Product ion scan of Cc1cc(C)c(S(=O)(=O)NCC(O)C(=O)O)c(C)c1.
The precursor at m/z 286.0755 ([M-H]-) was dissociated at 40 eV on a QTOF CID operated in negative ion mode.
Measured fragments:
HIGH, above 30% of base peak: 198.0596 [C9H12NO2S-] | MID, 5-30%: 78.9742 [HNO2S-], 134.0970 | LOW, below 5%: 77.9655 [NO2S-], 135.0814
Collision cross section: 163.3
